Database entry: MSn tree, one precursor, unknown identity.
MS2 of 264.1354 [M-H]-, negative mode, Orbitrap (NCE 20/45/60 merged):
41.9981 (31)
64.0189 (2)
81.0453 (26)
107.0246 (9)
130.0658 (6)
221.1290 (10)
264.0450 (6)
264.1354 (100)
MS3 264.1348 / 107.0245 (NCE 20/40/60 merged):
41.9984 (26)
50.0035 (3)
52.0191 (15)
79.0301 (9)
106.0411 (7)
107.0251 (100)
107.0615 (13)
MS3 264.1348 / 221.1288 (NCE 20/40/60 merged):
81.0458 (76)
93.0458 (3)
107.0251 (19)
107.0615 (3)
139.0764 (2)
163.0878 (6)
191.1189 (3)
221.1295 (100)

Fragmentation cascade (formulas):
C13H18N3O3-, minus C8H15NO2 gives C5H3N2O-
C13H18N3O3-, minus CHNO gives C12H17N2O2-
What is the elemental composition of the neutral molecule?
C13H19N3O3
Connectivity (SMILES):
CCC1CC(C(=O)Nc2c[nH]c(C(N)=O)c2)CCO1
